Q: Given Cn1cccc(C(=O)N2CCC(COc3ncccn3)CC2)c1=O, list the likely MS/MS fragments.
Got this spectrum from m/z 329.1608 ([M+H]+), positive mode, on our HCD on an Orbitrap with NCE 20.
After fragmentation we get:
m/z 136.039(0.21),153.066(0.04),154.050(0.50),165.066(0.12),233.128(1.00),329.161(0.13).
